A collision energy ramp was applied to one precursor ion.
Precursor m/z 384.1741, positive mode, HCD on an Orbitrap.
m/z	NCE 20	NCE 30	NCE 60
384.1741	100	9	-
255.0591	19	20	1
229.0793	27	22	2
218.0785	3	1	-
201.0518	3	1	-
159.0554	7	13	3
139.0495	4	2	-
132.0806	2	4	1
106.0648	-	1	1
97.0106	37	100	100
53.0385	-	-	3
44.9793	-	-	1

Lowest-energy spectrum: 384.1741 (C21H26N3O2S+) on top. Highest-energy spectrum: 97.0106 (C5H5S+) on top.
Q: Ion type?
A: [M+H]+
Q: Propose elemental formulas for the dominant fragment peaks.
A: 255.0591 C14H11N2OS+; 229.0793 C13H13N2S+; 159.0554 C9H7N2O+; 97.0106 C5H5S+
Q: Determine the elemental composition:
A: C21H25N3O2S
Q: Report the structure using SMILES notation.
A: Cc1nc2cc(C(=O)NC(C)C3CCCCO3)ccc2n1Cc1ccsc1
